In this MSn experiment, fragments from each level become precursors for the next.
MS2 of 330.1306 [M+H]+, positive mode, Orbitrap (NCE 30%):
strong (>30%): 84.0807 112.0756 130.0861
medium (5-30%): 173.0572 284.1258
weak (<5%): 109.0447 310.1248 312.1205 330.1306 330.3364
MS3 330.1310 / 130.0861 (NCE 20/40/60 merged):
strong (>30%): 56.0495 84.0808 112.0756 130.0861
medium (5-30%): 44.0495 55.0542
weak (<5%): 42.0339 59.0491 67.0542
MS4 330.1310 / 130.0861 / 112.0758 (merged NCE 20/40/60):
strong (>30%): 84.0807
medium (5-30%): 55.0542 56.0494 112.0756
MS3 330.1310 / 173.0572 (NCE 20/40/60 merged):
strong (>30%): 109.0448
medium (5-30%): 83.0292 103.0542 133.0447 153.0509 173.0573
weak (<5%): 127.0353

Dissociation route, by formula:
C16H19F3NO3+, minus C10H7F3O gives C6H12NO2+, minus H2O gives C6H10NO+
C16H19F3NO3+, minus C7H11NO3 gives C9H8F3+
formula	C16H18F3NO3
smiles	O=C(O)C1CCCN(C(=O)CC(c2ccccc2)C(F)(F)F)C1
